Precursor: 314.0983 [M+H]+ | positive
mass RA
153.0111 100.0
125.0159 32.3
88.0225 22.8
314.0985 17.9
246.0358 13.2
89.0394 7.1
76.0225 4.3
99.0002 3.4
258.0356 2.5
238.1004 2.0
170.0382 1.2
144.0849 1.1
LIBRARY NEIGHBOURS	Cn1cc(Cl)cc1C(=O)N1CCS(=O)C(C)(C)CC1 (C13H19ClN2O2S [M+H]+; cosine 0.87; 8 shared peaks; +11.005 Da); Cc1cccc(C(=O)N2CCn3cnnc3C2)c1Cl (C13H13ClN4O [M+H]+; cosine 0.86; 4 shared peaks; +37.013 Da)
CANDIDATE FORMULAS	C11H21FNO4PS (-0.9 ppm), C15H20ClNO2S (+2.2 ppm), C13H16F5NS (-4.3 ppm); 54 CHNOPSFCl formulas within 10 ppm
FORMULA	C15H20ClNO2S
DIAGNOSTIC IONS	125.0159 = chlorobenzyl
GROUPS	amide, benzene ring, aryl chloride
SMILES	Cc1ccc(C(=O)N2CCS(=O)C(C)(C)CC2)c(Cl)c1
NAME	4-(2-chloro-4-methylbenzoyl)-7,7-dimethyl-1lambda4,4-thiazepan-1-one
INSTRUMENT	Bruker timsTOF Pro 2
COLLISION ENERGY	20/40/60 eV combined
CCS	166.0
